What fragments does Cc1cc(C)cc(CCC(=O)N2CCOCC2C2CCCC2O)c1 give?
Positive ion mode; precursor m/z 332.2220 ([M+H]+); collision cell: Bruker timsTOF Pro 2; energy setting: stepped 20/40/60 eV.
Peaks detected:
intense [above 30% of base peak] at m/z 119.087,154.124,314.212.
moderate [5-30%] at m/z 86.061,91.055,133.102,172.135,204.140,332.223.
faint [below 5%] at m/z 105.071,161.097,246.150.
